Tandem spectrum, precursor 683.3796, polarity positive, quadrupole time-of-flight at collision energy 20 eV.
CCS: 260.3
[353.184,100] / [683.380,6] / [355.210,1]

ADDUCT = [2M+Na]+
FORMULA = C19H26N2O3
